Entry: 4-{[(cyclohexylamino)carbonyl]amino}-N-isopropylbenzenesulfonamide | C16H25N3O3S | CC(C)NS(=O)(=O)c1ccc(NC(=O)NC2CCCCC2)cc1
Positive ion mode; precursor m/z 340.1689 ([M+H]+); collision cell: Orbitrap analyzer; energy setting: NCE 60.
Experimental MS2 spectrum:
s [>30%]: 55.0542 [C4H7+], 92.0493 [C6H6N+], 93.0571 [C6H7N+], 94.0649 [C6H8N+], 108.0442 [C6H6NO+], 135.0551 [C7H7N2O+]
m [5-30%]: 83.0854 [C6H11+], 137.0708 [C7H9N2O+], 156.0113 [C6H6NO2S+], 163.0614, 173.0380 [C6H9N2O2S+], 199.0174 [C7H7N2O3S+]
